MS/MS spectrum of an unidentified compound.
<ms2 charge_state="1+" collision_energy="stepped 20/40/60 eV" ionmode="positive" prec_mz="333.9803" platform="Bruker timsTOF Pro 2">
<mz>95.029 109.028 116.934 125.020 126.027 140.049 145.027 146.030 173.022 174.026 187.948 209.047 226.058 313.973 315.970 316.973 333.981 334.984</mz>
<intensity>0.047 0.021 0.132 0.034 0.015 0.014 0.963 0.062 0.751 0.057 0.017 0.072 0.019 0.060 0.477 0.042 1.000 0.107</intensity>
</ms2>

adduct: [M+H]+
neutral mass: 332.9725
precursor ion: C11H8BrF3N3O+
fragments: 315.970 C11H6BrF3N3+, 313.973 C11H7BrF2N3O+, 173.022 C8H4F3O+, 145.027 C7H4F3+, 125.020 C7H3F2+
neutral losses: H2O (water) to 315.970, FH (hydrogen fluoride) to 313.973
formula: C11H7BrF3N3O
rdbe: 8
groups: amide, benzene ring, pyrazole, trifluoromethyl, aryl bromide
smiles: O=C(Nc1n[nH]cc1Br)c1cccc(C(F)(F)F)c1
